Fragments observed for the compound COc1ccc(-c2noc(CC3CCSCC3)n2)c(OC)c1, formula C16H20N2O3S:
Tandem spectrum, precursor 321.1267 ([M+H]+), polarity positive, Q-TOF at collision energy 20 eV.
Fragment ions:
143.0532 100
179.0820 44
99.0270 26
115.0581 22
152.0712 3
CCS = 177.5
